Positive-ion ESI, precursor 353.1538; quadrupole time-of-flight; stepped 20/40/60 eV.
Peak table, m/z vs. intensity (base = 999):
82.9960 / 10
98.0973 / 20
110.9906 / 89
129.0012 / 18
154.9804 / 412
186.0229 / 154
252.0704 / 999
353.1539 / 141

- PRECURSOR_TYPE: [M+H]+
- Composition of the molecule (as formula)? C17H24N2O4S
- Molecular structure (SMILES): COC1CCN(C2CCCC2N(C)C(=O)c2ccc(C(=O)O)s2)C1
